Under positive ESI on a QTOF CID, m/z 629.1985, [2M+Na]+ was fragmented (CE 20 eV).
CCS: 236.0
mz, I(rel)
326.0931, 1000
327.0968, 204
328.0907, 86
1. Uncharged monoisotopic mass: 303.1041
2. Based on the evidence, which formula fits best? C15H17N3O2S
3. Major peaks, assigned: 326.0931 C15H17N3NaO2S+
